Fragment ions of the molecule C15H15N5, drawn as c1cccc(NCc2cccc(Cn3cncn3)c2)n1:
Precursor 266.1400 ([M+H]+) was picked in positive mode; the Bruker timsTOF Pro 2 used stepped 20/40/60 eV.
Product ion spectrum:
m/z 77.0393 intensité 0.08
m/z 78.0345 intensité 0.19
m/z 91.0549 intensité 0.05
m/z 103.0548 intensité 0.08
m/z 105.0455 intensité 0.05
m/z 115.0547 intensité 0.02
m/z 131.0622 intensité 0.02
m/z 168.0789 intensité 0.03
m/z 172.0873 intensité 0.17
m/z 180.0809 intensité 0.03
m/z 181.0777 intensité 0.11
m/z 182.0838 intensité 0.07
m/z 195.0922 intensité 0.06
m/z 196.0998 intensité 0.07
m/z 197.1080 intensité 1.00
m/z 266.1407 intensité 0.12
Collision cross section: 158.6
